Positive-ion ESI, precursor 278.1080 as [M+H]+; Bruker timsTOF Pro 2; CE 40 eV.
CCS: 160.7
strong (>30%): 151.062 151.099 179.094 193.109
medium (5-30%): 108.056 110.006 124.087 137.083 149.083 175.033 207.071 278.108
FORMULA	C12H15N5OS
SMILES	Cc1cc(N2CCOC(c3nccs3)C2)nc(N)n1
